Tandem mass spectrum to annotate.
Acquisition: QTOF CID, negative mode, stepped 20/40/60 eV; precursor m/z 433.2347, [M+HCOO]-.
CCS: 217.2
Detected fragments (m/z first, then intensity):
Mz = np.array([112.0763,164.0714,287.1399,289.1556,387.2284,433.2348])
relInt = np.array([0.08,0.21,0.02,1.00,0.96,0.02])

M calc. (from [M+HCOO]-): 433.2347 - 44.9982 = 388.2365 Da
Elemental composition C22H32N2O4 (+0.7 ppm, RDBE 8), picked from 45 formulas within 10 ppm.
Interpretation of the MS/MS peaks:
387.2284 C22H31N2O4-, loss of formic acid from the adduct (CH2O2)
289.1556 C16H21N2O3-, loss of C7H12O3
164.0714 C9H10NO2-, loss of C14H23NO4
112.0763 C6H10NO-, loss of C17H23NO5
Bond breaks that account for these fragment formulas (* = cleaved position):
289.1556 *CC(=O)NC1CCN(C(=O)c2ccc(OCC)cc2)CC1
164.0714 *N(*)C(=O)c1ccc(OCC)cc1
112.0763 *C(=O)N1CCC(*)CC1
It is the C22H32N2O4 compound drawn as CCOc1ccc(C(=O)N2CCC(NC(=O)CC3(O)CCCCC3)CC2)cc1.
